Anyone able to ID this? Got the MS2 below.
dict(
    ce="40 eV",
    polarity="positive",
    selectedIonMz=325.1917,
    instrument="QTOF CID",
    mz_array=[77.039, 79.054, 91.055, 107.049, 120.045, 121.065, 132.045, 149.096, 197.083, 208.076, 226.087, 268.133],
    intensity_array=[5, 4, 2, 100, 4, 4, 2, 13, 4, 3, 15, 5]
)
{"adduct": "[M+H]+", "formula": "C20H24N2O2", "smiles": "CC(C)Oc1ccccc1CNc1ccc(C(=O)NC2CC2)cc1"}
